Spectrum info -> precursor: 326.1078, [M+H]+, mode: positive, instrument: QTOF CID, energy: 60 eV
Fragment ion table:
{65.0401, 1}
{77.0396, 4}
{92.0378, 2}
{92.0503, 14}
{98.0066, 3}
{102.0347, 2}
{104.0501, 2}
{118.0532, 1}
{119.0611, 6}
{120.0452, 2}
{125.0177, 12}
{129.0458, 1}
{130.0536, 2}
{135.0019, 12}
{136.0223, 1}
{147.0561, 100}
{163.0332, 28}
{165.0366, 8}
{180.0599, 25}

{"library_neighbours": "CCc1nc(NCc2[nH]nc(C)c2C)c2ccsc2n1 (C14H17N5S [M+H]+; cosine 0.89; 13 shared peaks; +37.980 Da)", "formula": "C16H15N5OS", "fragments": "180.0599 C8H10N3S+, 163.0332 C8H7N2S+, 147.0561 C8H7N2O+, 135.0019 C6H3N2S+, 119.0611 C7H7N2+", "groups": "benzene ring; thiophene; imidazole; pyrimidine", "smiles": "CCc1nc(NCc2ccc3[nH]c(=O)[nH]c3c2)c2ccsc2n1"}
